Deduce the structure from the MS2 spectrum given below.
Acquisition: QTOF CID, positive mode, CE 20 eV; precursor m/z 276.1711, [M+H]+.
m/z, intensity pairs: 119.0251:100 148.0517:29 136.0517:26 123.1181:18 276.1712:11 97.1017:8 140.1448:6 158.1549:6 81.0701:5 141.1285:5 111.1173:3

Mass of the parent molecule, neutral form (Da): 275.1634. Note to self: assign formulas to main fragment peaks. 148.0517 C7H6N3O+; 136.0517 C6H6N3O+; 123.1181 C9H15+; 119.0251 C6H3N2O+; 97.1017 C7H13+. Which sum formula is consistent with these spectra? C15H21N3O2. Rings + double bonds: 7. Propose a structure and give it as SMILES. CC(C)(C)C1OCCC1CNC(=O)c1c[nH]c(C#N)c1.
